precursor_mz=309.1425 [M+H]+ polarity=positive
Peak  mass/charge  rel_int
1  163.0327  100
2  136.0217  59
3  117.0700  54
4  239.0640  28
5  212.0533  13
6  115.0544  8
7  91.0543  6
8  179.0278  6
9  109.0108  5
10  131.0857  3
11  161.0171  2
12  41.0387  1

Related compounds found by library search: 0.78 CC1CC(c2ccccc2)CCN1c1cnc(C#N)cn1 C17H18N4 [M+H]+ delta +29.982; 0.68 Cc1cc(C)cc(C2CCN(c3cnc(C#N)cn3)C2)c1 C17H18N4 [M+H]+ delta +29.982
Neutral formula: C19H20N2S
What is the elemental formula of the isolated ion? C19H21N2S+
What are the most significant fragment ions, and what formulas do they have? 163.0327 C8H7N2S+, 136.0217 C7H6NS+, 117.0700 C9H9+
Product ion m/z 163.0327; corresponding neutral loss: C11H14
Any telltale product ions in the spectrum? 91.0543 = benzyl/tropylium
Putative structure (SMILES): CC(C)C1CN2C(=NC1c1ccccc1)Sc1ccccc12
Instrument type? Orbitrap ID-X
CE: NCE 60%
